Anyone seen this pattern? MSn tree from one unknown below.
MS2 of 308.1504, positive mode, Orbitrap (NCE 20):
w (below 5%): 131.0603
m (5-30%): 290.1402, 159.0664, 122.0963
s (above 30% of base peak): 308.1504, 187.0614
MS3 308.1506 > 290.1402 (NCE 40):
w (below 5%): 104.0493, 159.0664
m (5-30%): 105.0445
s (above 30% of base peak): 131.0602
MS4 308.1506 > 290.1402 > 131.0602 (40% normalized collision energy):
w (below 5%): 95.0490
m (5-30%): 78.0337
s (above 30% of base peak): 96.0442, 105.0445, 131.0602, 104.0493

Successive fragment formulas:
C17H18N5O+ -(H2O)-> C17H16N5+
Question: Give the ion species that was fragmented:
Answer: [M+H]+
Question: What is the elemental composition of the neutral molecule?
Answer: C17H17N5O
Question: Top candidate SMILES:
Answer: c1cccnc1-c1n[nH]c(CC(=O)Nc2cc(C)cc(C)c2)n1
Question: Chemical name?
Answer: N~1~-(3,5-DIMETHYLPHENYL)-2-[3-(2-PYRIDYL)-1H-1,2,4-TRIAZOL-5-YL]ACETAMIDE
